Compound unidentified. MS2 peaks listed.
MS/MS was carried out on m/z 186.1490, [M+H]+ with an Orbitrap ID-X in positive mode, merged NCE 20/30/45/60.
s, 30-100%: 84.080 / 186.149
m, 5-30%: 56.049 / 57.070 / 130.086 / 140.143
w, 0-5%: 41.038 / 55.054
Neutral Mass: 185.1416
Neutral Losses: CH2O2 (formic acid (or H2O + CO)) to 140.143
Formula: C10H19NO2
Groups: carboxylic acid; tertiary amine; piperidine
Smiles: CC(C)CN1CCCCC1C(=O)O
